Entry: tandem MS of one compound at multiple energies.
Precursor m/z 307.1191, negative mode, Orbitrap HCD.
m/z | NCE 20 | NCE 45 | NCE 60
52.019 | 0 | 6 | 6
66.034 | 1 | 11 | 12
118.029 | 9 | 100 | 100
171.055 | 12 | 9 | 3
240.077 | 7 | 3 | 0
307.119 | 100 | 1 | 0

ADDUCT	[M-H]-
FRAGMENTS	171.055 C10H7N2O-; 66.034 C4H4N-
FORMULA	C17H16N4O2
SMILES	O=C(NCCn1cccc1)c1[nH]nc2c1COc1ccccc1-2
